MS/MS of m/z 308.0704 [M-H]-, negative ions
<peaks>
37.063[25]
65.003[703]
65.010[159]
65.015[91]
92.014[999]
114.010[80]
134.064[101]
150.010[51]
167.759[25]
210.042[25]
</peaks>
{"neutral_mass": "309.0783", "candidate_formulas": "C13H15N3O4S (-2.1 ppm), C14H16NO5P (+3.5 ppm), C21H11NO2 (-4.2 ppm), C10H16FN3O5S (-5.8 ppm), C16H11N3O4 (+8.8 ppm); 56 CHNOPSFCl formulas within 10 ppm", "formula": "C13H15N3O4S", "fragments": "134.064 C5H12NOS-, 92.014 C5H2NO-, 65.003 C4HO-", "smiles": "N#Cc1ccc(S(=O)(=O)N2CC(=O)NC3CCCCC32)o1", "instrument": "Bruker timsTOF Pro 2", "collision_energy": "60 eV", "ccs": "168.1"}
